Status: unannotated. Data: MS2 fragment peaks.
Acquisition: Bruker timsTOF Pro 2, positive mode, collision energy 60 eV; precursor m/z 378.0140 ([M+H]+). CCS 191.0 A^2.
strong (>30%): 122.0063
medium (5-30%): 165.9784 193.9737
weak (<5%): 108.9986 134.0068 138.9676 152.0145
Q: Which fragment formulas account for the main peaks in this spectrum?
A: 193.9737 C8H4NOS2+, 165.9784 C7H4NS2+
Q: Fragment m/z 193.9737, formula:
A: C8H4NOS2+
Q: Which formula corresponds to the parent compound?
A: C16H12ClN3O2S2
Q: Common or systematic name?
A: N-[2-chloro-5-(methylcarbamoyl)phenyl]-2-(thiophen-2-yl)-1,3-thiazole-4-carboxamide
Q: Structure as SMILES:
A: CNC(=O)c1ccc(Cl)c(NC(=O)c2csc(-c3cccs3)n2)c1
